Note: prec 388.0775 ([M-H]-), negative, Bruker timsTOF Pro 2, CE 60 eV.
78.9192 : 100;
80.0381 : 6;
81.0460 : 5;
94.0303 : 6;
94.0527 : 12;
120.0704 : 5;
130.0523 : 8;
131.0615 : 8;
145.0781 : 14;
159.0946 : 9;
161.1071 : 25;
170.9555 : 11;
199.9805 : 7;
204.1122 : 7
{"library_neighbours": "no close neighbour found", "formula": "C17H20BrN5O", "fragments": "170.9555 C5H4BrN2-, 161.1071 C10H13N2-, 145.0781 C9H9N2-, 94.0527 C5H6N2-, 78.9192 Br-", "diagnostic_ions": "78.9192 = bromide", "name": "N-[(2-amino-5-bromopyridin-3-yl)methyl]-1-(1-methyl-1H-pyrazol-5-yl)bicyclo[2.1.1]hexane-5-carboxamide", "smiles": "Cn1nccc1C12CCC(C1)C2C(=O)NCc1cc(Br)cnc1N"}
